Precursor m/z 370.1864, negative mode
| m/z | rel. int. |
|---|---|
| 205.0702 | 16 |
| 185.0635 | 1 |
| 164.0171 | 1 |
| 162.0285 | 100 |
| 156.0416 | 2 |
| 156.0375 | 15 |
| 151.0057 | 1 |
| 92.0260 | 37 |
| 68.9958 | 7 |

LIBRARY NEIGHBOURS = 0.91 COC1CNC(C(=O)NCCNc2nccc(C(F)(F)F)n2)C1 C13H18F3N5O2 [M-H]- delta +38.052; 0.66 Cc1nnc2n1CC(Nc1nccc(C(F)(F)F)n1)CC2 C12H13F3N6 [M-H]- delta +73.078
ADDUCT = [M-H]-
FORMULA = C17H24F3N5O
FRAGMENTS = 205.0702 C7H8F3N4-; 162.0285 C5H3F3N3-; 156.0375 C6H4F2N3-; 68.9958 CF3-
SMILES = NC1C2CCCC1CC(C(=O)NCCNc1nccc(C(F)(F)F)n1)C2
INSTRUMENT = Bruker timsTOF Pro 2
COLLISION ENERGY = 60 eV
CCS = 188.4
